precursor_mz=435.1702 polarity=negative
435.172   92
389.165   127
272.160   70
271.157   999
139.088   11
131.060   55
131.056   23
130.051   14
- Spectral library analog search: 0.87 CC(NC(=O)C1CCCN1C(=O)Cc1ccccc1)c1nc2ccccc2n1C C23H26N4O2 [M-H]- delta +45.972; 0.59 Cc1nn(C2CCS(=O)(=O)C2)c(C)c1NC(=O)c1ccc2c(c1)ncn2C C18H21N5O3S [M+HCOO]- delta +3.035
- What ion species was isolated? [M+HCOO]-
- Determine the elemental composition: C19H26N4O3S
- Losses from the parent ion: CH2O2 (formic acid from the adduct) to 389.165
- 2D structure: c1cc(C(=O)NC2CCCCC2N)cc2nc(C)n(C3CCS(=O)(=O)C3)c12
- MS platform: Bruker timsTOF Pro 2
- Which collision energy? stepped 20/40/60 eV
- CCS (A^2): 215.2
